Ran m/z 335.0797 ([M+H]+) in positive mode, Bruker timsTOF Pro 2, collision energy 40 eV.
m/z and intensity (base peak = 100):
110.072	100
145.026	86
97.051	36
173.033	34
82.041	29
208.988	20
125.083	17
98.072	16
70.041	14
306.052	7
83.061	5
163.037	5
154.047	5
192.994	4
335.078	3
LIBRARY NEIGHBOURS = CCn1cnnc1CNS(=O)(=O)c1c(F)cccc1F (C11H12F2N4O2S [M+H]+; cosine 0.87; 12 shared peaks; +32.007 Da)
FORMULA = C12H13F3N4O2S
SMILES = CCn1cnnc1CNS(=O)(=O)c1ccc(C(F)(F)F)cc1
